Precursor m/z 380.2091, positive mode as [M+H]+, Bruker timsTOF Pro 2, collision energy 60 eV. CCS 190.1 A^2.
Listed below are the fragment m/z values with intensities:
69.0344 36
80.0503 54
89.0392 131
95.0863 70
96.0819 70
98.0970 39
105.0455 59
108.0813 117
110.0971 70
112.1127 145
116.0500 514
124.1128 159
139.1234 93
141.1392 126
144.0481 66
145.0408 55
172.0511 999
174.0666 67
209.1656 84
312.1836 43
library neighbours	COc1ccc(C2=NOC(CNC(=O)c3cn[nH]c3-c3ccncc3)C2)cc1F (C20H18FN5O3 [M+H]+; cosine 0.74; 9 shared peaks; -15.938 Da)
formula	C21H25N5O2
precursor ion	C21H26N5O2+
fragments	209.1656 C12H21N2O+, 172.0511 C9H6N3O+, 141.1392 C8H17N2+, 139.1234 C8H15N2+, 124.1128 C8H14N+, 116.0500 C8H6N+, 112.1127 C7H14N+, 108.0813 C7H10N+
smiles	C1CCC2(CCN(C(=O)c3c[nH]nc3-c3ccncc3)C2)CN1C(=O)C1CC1
